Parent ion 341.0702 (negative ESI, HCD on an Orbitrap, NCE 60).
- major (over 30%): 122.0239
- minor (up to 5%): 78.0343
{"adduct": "[M+Cl]-", "candidate_formulas": "C10H16ClFN6O2 (+0.2 ppm), C11H14N8OS (-1.1 ppm), C18H14N2O3 (+1.2 ppm), C7H17ClF2N6O3 (-3.5 ppm), C12H15N6O2P (+4.5 ppm); 26 CHNOPSFCl formulas within 5 ppm", "formula": "C18H14N2O3", "name": "2-(naphthalen-2-ylamino)-2-oxoethyl pyridine-3-carboxylate", "smiles": "O=C(COC(=O)c1cccnc1)Nc1ccc2ccccc2c1"}
